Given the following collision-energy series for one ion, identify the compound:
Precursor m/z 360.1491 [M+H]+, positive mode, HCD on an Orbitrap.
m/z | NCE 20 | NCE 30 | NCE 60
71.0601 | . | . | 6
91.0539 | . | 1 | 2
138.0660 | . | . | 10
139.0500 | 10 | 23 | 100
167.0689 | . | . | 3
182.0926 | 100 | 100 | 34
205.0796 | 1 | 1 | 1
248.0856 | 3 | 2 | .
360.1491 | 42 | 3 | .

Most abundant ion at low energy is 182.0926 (C8H12N3O2+); at high energy it is 139.0500 (C6H7N2O2+).
Fragments: 182.0926 C8H12N3O2+, 139.0500 C6H7N2O2+
Formula: C17H21N5O2S
Smiles: COc1nn(C)cc1C(=O)NCCn1nc(C)c(-c2cccs2)c1C
